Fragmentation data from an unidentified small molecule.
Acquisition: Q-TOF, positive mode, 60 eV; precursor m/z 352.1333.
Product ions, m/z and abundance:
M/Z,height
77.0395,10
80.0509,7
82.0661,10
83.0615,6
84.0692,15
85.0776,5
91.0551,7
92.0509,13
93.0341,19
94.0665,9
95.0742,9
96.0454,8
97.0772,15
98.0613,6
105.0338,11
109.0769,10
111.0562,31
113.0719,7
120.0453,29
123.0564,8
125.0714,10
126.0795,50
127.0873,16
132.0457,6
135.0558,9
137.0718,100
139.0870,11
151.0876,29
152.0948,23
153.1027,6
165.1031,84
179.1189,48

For [M+H]+ the neutral molecule weighs 352.1333 - 1.0073 = 351.1260.
75 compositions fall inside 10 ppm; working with C16H21N3O4S (+2.1 ppm; RDBE 8).
MS2 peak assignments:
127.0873 C6H11N2O+, loss of C10H11NO3S
126.0795 C6H10N2O+, loss of C10H12NO3S
111.0562 C5H7N2O+, loss of C11H15NO3S
93.0341 C6H5O+, loss of C10H17N3O3S
84.0692 C4H8N2+, loss of C12H14NO4S
Parts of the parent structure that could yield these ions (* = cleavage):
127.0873 *Cc1nnc(C(C)C)o1
126.0795 *Cc1nnc(C(C)C)o1
111.0562 *c1nnc(C(C)C)o1
93.0341 *Oc1ccccc1*
Everything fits CC(C)c1nnc(COc2ccccc2S(=O)(=O)NCC2CC2)o1, a C16H21N3O4S molecule.
